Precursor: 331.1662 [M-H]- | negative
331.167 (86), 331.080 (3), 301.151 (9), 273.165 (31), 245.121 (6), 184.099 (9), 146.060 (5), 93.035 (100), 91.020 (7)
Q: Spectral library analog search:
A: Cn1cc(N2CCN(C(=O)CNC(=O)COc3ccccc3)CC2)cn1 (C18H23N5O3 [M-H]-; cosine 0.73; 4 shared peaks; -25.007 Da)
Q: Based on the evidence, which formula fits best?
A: C18H24N2O4
Q: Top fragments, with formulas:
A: 146.060 C9H8NO-, 93.035 C6H5O-, 91.020 C6H3O-
Q: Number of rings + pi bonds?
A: 8
Q: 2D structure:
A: c1cccc(OCC(=O)NCC(=O)N2CCCC3(CCOC3)C2)c1
Q: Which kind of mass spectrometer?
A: Bruker timsTOF Pro 2
Q: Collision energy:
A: 20/40/60 eV combined
Q: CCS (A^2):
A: 187.8
